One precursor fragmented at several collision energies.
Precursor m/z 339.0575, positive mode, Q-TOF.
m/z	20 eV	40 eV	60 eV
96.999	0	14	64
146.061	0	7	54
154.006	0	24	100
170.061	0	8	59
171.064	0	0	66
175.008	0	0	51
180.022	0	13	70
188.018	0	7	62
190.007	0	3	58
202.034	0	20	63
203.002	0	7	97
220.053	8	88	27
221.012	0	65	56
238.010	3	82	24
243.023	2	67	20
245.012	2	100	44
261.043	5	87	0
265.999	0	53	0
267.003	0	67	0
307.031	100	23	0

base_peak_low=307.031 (C14H12ClN2O2S+); base_peak_high=154.006 (C7H5ClNO+)
- State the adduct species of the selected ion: [M+H]+
- Assign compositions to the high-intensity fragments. 307.031 C14H12ClN2O2S+; 243.023 C12H7N2O2S+; 190.007 C10H5ClNO+; 180.022 C9H7ClNO+; 154.006 C7H5ClNO+; 146.061 C9H8NO+; 96.999 C4H3NS+
- Elemental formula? C15H15ClN2O3S
- Deduced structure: n1cc(C(=O)N2CC(C)Oc3c(Cl)cccc32)sc1COC
